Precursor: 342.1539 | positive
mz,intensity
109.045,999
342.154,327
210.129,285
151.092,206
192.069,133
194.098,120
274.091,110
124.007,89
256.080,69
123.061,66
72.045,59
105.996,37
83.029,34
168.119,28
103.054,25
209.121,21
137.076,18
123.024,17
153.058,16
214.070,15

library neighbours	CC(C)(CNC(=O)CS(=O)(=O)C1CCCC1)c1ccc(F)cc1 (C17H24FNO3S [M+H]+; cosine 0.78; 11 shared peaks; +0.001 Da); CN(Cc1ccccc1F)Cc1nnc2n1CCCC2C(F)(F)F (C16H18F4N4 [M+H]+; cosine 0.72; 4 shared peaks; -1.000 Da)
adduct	[M+H]+
formula	C17H24FNO3S
smiles	CC(C)(CNC(=O)CS(=O)(=O)C1CCCC1)c1cccc(F)c1
instrument	Bruker timsTOF Pro 2
collision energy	20/40/60 eV combined
ccs	179.8
